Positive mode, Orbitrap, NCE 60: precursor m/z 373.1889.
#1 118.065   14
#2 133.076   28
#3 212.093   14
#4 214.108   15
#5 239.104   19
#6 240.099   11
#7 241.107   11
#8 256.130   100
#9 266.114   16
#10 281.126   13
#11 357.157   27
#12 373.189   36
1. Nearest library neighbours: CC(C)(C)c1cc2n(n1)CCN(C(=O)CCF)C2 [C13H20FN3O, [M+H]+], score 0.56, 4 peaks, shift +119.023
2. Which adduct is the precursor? [M+H]+
3. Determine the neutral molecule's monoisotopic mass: 372.1811
4. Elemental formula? C20H20N8
5. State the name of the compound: GNF-Pf-285
6. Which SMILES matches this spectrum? Cc1ccc(Nc2nc3c(N)nnc(N)c3nc2Nc2ccc(C)cc2)cc1
